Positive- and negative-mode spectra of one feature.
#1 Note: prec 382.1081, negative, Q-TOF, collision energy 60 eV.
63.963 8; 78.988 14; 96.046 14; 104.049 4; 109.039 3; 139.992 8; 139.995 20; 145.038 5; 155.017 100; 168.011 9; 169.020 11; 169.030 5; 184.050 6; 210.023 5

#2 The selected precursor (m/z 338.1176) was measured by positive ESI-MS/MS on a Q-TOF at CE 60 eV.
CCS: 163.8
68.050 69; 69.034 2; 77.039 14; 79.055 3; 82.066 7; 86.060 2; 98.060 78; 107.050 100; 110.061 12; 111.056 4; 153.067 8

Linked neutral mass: 337.1099 from 382.1081 as [M+HCOO]-; 337.1103 from 338.1176 as [M+H]+
FORMULA: C15H19N3O4S
FRAGMENTS: from the [M+HCOO]- precursor, 210.023 C9H8NO3S-; 168.011 C7H6NO2S-; 155.017 C7H7O2S-; 96.046 C5H6NO-; 63.963 O2S-
SMILES: Cc1noc(C)c1CNC(=O)NCc1ccc(S(C)(=O)=O)cc1
NAME: 3-[(3,5-dimethyl-1,2-oxazol-4-yl)methyl]-1-[(4-methanesulfonylphenyl)methyl]urea
